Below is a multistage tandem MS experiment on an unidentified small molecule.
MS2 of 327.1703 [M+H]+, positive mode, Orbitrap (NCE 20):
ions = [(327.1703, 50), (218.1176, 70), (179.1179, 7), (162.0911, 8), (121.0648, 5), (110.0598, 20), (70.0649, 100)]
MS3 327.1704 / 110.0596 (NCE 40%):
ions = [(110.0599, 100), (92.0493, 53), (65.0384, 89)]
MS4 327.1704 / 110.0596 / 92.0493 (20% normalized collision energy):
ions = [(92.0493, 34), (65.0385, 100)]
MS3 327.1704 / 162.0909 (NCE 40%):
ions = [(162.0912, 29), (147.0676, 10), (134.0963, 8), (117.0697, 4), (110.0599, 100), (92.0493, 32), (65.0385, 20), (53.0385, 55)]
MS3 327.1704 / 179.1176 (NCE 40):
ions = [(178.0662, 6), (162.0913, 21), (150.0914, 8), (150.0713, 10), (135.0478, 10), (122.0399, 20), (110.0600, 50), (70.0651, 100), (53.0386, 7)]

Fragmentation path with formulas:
C19H23N2O3+, minus C13H15NO2 gives C6H8NO+, minus H2O gives C6H6N+
C19H23N2O3+, minus C9H11NO2 gives C10H12NO+
C19H23N2O3+, minus C9H8O2 gives C10H15N2O+
formula: C19H22N2O3
smiles: COc1ccc(CC(=O)N2CCC(Oc3ccc(C)cn3)C2)cc1
